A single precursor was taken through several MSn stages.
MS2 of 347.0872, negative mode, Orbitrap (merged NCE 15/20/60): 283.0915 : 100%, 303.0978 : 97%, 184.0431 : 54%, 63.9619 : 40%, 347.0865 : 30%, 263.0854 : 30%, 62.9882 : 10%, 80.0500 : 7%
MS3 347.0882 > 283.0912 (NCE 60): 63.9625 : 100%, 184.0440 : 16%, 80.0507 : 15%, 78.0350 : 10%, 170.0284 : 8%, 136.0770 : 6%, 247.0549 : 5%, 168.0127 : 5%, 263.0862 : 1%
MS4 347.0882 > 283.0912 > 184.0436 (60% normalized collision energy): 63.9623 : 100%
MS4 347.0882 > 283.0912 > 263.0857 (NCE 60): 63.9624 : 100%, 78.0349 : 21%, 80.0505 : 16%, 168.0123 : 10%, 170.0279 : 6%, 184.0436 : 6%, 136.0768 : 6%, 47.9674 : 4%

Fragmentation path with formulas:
C14H17F2N2O4S- -(CHFO2)-> C13H16FN2O2S- -(C5H6FN)-> C8H10NO2S-
C14H17F2N2O4S- -(CHFO2)-> C13H16FN2O2S- -(FH)-> C13H15N2O2S-
1. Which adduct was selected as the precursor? [M-H]-
2. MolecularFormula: C14H18F2N2O4S
3. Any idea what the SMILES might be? CN(C)c1cccc(S(=O)(=O)N2CCC(F)(F)C(C(=O)O)C2)c1
